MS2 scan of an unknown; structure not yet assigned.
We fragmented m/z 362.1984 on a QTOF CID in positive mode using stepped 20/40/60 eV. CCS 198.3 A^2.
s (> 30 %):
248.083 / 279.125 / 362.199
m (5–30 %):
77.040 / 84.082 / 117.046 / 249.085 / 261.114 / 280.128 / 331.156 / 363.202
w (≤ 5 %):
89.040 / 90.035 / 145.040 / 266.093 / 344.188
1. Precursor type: [M+H]+
2. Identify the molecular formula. C21H23N5O
3. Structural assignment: CN(C(=O)c1nc(-c2ccccc2)n(-c2ccccc2)n1)C1CCNCC1
4. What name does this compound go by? N-methyl-1,5-diphenyl-N-(piperidin-4-yl)-1H-1,2,4-triazole-3-carboxamide
